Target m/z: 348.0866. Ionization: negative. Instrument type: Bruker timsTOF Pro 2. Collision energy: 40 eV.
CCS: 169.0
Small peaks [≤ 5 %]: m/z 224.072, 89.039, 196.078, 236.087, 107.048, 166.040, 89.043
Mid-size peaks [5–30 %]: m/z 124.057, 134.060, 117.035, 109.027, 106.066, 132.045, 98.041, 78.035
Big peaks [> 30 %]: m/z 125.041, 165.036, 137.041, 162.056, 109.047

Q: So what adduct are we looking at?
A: [M-H]-
Q: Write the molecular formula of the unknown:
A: C15H15F4NO4
Q: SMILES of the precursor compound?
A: Cc1ccc(F)c(OCC(=O)N2CCC(C(=O)O)(C(F)(F)F)C2)c1
